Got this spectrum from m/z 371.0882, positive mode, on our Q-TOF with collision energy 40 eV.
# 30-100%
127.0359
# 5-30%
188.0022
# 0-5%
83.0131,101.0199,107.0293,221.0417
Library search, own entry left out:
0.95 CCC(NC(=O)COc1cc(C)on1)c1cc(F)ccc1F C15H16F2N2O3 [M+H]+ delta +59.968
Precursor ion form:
[M+H]+
Formulas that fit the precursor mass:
C15H15FN2O8 (-0.9 ppm), C16H16F2N2O4S (+2.8 ppm), C14H16FN4O5P (-8.9 ppm); 161 CHNOPSFCl formulas within 10 ppm
Predicted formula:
C16H16F2N2O4S
Fragment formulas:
188.0022 C6H6NO4S+; 127.0359 C7H5F2+
Elucidated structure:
CNS(=O)(=O)c1cc(C(=O)N(Cc2ccc(F)cc2F)C2CC2)co1
